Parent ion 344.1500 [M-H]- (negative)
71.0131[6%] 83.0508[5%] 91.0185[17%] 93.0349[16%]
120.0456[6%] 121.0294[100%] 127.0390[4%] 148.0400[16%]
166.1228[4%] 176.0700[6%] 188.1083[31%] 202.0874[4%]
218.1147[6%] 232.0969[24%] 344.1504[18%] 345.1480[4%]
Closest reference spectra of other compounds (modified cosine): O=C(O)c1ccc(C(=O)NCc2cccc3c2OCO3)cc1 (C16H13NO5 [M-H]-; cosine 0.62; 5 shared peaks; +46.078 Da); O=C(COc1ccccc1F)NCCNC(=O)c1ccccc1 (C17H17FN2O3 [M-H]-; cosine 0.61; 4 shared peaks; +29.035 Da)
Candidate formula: C19H23NO5
Precursor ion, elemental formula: C19H22NO5-
Write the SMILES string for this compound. C1(C(=O)O)CC(C(=O)N(Cc2ccc3c(c2)OCO3)C2CCCC2)C1
Library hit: (1s,3s)-3-{[(1,3-dioxaindan-5-yl)methyl](cyclopentyl)carbamoyl}cyclobutane-1-carboxylic acid
Instrument: Bruker timsTOF Pro 2
Collision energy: 40 eV
CCS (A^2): 189.5
